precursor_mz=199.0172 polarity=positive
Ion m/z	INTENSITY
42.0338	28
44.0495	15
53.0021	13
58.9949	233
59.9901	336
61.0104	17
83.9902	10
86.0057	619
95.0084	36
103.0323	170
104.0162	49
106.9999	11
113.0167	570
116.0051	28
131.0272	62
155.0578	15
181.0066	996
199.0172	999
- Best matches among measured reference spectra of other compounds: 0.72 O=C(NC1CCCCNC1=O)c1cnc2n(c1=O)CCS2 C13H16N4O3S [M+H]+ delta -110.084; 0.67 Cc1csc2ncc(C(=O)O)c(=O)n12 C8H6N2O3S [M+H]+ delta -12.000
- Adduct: [M+H]+
- Candidate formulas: C7H6N2O3S (+0.1 ppm), C5H8F2N2S2 (+1.1 ppm), C7H4ClFN4 (-4.7 ppm); 7 CHNOPSFCl formulas within 5 ppm
- What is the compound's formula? C7H6N2O3S
- SMILES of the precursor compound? O=C(O)c1cnc2n(c1=O)CCS2
- Which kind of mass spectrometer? Orbitrap ID-X, MSn scans merged into one pseudo-MS2
- Energy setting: merged NCE 20/30/40/60
